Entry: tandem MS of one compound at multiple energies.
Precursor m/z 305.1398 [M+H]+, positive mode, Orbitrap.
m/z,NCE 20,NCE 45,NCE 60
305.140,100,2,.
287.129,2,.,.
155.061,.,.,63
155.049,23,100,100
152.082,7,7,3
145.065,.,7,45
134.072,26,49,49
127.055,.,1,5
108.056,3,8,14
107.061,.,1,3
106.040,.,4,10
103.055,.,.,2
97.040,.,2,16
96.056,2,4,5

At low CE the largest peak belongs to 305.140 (C18H17N4O+); by high CE, 155.049 (C11H7O+) is largest.
{"fragments": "155.049 C11H7O+; 134.072 C7H8N3+; 108.056 C5H6N3+; 97.040 C4H5N2O+", "formula": "C18H16N4O", "smiles": "O=C(c1cccc2ccccc12)N1CC(Nc2ncccn2)C1"}
